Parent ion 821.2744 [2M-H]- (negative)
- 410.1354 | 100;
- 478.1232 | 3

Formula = C19H20F3N3O4
Instrument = Bruker timsTOF Pro 2
Collision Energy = 20/40/60 eV combined
Ccs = 274.6
